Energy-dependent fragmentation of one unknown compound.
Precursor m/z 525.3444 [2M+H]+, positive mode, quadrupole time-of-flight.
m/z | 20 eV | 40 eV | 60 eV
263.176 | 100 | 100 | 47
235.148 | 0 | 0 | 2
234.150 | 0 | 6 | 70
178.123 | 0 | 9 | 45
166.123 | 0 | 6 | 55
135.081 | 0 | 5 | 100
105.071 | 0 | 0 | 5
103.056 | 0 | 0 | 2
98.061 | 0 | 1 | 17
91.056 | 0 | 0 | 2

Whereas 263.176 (C15H23N2O2+) is the most intense fragment under gentle conditions, 135.081 (C9H11O+) prevails under harsh ones.
{"fragments": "263.176 C15H23N2O2+, 234.150 C14H20NO2+, 178.123 C11H16NO+, 166.123 C10H16NO+, 135.081 C9H11O+, 98.061 C5H8NO+", "formula": "C15H22N2O2", "smiles": "COc1ccccc1CCN(C)C(=O)C1CCNC1"}
